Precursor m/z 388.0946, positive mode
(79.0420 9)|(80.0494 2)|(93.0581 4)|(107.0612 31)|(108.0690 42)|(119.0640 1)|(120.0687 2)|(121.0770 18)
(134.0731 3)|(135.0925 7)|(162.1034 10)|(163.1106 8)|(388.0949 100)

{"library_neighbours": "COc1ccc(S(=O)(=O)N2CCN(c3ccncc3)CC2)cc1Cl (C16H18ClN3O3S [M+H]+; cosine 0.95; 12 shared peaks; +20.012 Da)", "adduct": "[M+H]+", "candidate_formulas": "C11H20ClFN5O5P (-0.4 ppm), C16H16F3N3O3S (+2.3 ppm), C19H15F2N3O2S (+5.2 ppm), C15H14N7O4P (+7.3 ppm), C14H16ClF2N7S (+7.4 ppm); 163 CHNOPSFCl formulas within 10 ppm", "formula": "C16H16F3N3O3S", "fragments": "79.0420 C5H5N+", "rdbe": "9", "smiles": "O=S(=O)(c1ccc(OC(F)(F)F)cc1)N1CCN(c2ccncc2)CC1", "instrument": "Bruker timsTOF Pro 2", "collision_energy": "stepped 20/40/60 eV", "ccs": "187.9"}
